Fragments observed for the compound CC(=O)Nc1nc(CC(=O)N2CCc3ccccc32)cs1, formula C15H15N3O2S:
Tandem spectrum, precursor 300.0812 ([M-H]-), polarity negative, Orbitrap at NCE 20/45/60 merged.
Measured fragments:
57.9751	12
83.0244	36
113.0172	4	C4H5N2S-
116.0499	5	C8H6N-
118.0655	4	C8H8N-
137.9885	3	C5H2N2OS-
138.9964	12	C5H3N2OS-
155.0038	6
181.0068	13	C7H5N2O2S-
231.0588	4	C12H11N2OS-
258.0700	3	C13H12N3OS-
300.0812	100
